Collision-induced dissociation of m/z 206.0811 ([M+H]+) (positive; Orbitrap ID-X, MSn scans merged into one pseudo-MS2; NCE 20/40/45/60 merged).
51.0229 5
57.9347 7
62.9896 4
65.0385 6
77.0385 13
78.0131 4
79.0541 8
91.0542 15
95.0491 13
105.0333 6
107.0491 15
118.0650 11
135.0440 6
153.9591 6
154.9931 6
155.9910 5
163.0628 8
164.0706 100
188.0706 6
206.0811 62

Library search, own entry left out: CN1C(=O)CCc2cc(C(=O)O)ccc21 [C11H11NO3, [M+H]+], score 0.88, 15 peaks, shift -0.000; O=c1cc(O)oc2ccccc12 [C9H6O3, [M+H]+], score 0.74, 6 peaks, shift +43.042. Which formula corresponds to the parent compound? C11H11NO3. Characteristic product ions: 105.0333 = benzoyl; 91.0542 = benzyl/tropylium; 77.0385 = phenyl. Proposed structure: CN1C(=O)CCc2ccc(C(=O)O)cc21.
